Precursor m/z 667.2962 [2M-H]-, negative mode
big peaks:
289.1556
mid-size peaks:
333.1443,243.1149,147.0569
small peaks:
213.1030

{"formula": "C17H22N2O5", "precursor_ion": "C34H43N4O10-", "fragments": "333.1443 C17H21N2O5-; 289.1556 C16H21N2O3-; 243.1149 C14H15N2O2-; 213.1030 C13H13N2O-; 147.0569 C8H7N2O-", "smiles": "C1COCCC12C(NC(=O)c1ccnc(C(=O)O)c1)CC2OCC", "instrument": "Bruker timsTOF Pro 2", "collision_energy": "60 eV", "ccs": "257.5"}
